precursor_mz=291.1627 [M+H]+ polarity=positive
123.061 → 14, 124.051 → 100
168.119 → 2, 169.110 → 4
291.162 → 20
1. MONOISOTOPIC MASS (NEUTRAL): 290.1543
2. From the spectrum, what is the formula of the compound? C15H19FN4O
3. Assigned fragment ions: 169.110 C7H13N4O+, 124.051 C5H6N3O+, 123.061 C8H8F+
4. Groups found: urea; benzene ring; pyrazole; aryl fluoride
5. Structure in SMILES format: CCN(C(=O)Nc1cnn(C)c1)C(C)c1ccc(F)cc1
6. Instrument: Bruker timsTOF Pro 2
7. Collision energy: 20 eV
8. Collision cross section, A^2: 171.7
